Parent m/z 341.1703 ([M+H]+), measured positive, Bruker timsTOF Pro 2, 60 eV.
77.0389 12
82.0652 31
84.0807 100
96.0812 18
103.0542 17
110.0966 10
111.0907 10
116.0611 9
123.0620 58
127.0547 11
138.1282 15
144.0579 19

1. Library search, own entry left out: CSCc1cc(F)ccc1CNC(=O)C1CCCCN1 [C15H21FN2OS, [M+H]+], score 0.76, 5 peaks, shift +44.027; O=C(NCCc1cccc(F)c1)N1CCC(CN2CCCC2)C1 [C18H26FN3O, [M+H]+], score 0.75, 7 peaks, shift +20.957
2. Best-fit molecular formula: C17H25FN2O2S
3. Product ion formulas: 123.0620 C8H8F+; 103.0542 C8H7+; 96.0812 C6H10N+; 84.0807 C5H10N+; 82.0652 C5H8N+
4. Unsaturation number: 6
5. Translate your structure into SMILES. Cc1cc(S(=O)(=O)NC2CCN(CC3CC3)CC2)cc(C)c1F
